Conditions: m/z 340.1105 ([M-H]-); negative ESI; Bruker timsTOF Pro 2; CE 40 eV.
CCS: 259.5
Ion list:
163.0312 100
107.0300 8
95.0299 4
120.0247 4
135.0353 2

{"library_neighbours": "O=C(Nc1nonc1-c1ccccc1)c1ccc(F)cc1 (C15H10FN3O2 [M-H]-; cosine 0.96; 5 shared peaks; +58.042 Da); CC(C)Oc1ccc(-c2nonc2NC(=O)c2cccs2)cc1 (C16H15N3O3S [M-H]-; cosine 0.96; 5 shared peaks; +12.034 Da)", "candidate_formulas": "C18H16FN3O3 (+0.6 ppm), C13H25ClFN3S2 (+4.5 ppm), C9H19F4N3O6 (-9.4 ppm); 64 CHNOPSFCl formulas within 10 ppm", "formula": "C18H16FN3O3", "smiles": "CC(C)Oc1ccc(-c2nonc2NC(=O)c2ccc(F)cc2)cc1"}
